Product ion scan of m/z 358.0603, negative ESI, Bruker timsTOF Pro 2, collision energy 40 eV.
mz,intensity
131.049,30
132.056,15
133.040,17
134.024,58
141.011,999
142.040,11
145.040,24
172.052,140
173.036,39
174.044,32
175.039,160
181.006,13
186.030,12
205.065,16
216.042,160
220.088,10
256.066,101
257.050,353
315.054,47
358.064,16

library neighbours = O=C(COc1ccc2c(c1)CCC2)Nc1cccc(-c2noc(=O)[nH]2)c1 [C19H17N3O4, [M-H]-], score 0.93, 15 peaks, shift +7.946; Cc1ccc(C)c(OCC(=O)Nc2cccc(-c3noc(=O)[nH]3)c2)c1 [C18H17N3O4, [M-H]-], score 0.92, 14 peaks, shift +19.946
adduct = [M-H]-
candidate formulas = C17H14ClN3O4 (+0.8 ppm), C10H14ClN9O2S (-1.1 ppm), C11H15F2NO10 (+3.3 ppm), C16H11F2N5OS (+6.5 ppm), C13H9F4N5O3 (+9.5 ppm); 122 CHNOPSFCl formulas within 10 ppm
formula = C17H14ClN3O4
precursor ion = C17H13ClN3O4-
smiles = Cc1c(Cl)cccc1OCC(=O)Nc1cccc(-c2noc(=O)[nH]2)c1
name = 2-(3-chloro-2-methylphenoxy)-N-[3-(5-oxo-4,5-dihydro-1,2,4-oxadiazol-3-yl)phenyl]acetamide
